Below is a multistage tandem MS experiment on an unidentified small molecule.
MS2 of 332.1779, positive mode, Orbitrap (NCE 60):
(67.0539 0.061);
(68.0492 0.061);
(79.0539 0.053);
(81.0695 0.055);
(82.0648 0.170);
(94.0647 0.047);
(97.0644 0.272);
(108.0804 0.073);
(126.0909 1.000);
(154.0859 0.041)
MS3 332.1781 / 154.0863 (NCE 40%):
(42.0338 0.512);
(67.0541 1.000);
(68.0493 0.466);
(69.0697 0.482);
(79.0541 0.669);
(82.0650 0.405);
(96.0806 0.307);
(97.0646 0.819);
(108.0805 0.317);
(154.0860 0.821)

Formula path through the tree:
C15H24F2N3O3+, minus C7H12F2N2O gives C8H12NO2+
1. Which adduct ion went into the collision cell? [M+H]+
2. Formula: C15H23F2N3O3
3. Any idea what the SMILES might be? CNC(=O)C12CCOCC1CN(C(=O)NC1CCC(F)(F)C1)C2
